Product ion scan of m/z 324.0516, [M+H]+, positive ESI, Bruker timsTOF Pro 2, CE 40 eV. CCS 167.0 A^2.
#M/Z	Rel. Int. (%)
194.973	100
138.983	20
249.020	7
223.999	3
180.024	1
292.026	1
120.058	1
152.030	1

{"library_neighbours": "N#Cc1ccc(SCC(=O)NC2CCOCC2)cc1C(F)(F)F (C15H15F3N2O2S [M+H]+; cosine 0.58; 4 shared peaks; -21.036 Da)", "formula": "C12H12F3NO4S", "fragments": "249.020 C10H8F3O2S+, 223.999 C7H5F3NO2S+, 194.973 C6H2F3O2S+", "smiles": "FC(F)(F)Sc1ccc(C(=O)NCC2(C(=O)OC)CC2)o1"}
